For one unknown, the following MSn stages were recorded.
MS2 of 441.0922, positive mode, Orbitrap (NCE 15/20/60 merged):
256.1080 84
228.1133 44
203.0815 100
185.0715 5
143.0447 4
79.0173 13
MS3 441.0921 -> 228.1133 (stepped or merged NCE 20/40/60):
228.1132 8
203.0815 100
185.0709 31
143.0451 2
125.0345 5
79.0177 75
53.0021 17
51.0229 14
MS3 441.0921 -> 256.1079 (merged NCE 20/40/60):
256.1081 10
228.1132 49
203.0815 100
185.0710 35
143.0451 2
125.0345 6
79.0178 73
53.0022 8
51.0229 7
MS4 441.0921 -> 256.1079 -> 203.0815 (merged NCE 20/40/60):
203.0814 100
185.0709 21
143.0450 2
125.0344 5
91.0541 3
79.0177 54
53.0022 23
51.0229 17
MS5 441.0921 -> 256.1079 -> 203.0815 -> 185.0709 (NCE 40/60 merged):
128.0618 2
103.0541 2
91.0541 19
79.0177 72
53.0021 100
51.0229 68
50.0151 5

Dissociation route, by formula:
C21H22BrN4O2+ -(C8H8BrNO)-> C13H14N3O+
C21H22BrN4O2+ -(C7H8BrN)-> C14H14N3O2+ -(C3H3N)-> C11H11N2O2+ -(H2O)-> C11H9N2O+
adduct: [M+H]+
formula: C21H21BrN4O2
smiles: Cc1cc(Br)ccc1NC(=O)CN(C)C(=O)c1cc(Cc2ccccc2)[nH]n1
name: 2-[1-(3-benzyl-1H-pyrazol-5-yl)-N-methylformamido]-N-(4-bromo-2-methylphenyl)acetamide
